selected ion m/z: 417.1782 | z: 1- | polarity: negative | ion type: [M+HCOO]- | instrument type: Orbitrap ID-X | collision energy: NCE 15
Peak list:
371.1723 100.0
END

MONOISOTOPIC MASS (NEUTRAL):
372.1798
From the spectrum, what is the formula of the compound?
C19H24N4O4
Which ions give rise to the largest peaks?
371.1723 C19H23N4O4-
functional_groups:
amide, benzene ring, pyrimidine
Any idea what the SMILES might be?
O=C(NCc1cc(=O)n(C)c(=O)n1C)C(NC(=O)c1ccccc1)C(C)C
